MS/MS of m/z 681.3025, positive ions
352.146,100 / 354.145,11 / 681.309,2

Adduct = [2M+Na]+
Neutral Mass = 329.1562
Formula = C18H23N3OS
Instrument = Bruker timsTOF Pro 2
Collision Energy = stepped 20/40/60 eV
Ccs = 264.1
